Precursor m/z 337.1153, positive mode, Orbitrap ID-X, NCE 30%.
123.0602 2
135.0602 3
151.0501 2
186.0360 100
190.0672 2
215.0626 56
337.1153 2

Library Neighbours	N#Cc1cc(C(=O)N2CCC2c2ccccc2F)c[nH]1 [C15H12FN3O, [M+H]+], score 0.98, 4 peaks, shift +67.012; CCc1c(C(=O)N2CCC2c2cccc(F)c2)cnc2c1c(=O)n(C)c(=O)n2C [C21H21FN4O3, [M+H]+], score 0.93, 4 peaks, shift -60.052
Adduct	[M+H]+
Formula	C17H15F3N2O2
Fragments	215.0626 C9H9F2N2O2+, 186.0360 C8H6F2NO2+, 135.0602 C9H8F+
Groups	amide; benzene ring; pyridine; aryl fluoride
Smiles	O=C(c1ccc(OCC(F)F)nc1)N1CCC1c1cccc(F)c1
Name	2-(2,2-difluoroethoxy)-5-[2-(3-fluorophenyl)azetidine-1-carbonyl]pyridine
